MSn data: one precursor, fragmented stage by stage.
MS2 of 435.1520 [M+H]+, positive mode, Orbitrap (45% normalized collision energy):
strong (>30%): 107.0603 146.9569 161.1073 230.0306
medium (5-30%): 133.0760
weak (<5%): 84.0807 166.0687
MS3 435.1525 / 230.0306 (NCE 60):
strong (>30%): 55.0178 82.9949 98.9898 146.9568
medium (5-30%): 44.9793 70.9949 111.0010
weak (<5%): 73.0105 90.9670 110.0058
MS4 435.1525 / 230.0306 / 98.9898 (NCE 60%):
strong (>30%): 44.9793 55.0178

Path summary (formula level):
C20H27N4O3S2+, minus C11H15N3O gives C9H12NO2S2+
formula	C20H26N4O3S2
smiles	O=C(NC1CCN(c2ccccn2)CC1)C1CCCCN1S(=O)(=O)c1cccs1
